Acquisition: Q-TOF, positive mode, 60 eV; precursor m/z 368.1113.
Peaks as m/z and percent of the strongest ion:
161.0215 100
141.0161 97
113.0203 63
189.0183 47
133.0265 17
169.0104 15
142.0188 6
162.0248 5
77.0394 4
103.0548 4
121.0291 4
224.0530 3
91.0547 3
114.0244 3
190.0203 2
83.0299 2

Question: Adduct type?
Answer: [M+H]+
Question: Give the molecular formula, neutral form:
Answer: C18H16F3NO4
Question: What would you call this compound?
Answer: N-[(2,3-dihydro-1,4-benzodioxin-2-yl)methyl]-5-hydroxy-N-methyl-2-(trifluoromethyl)benzamide
Question: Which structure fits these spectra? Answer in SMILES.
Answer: C(=O)(c1cc(O)ccc1C(F)(F)F)N(C)CC1COc2ccccc2O1
